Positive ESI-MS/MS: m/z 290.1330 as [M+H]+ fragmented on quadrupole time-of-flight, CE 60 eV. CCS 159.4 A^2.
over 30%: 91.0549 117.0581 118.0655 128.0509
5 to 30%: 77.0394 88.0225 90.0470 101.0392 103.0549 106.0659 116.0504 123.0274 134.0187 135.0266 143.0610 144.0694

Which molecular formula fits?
C15H19N3OS
Structure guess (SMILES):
CCc1nsc(N2CC(c3ccccc3)OCC2C)n1
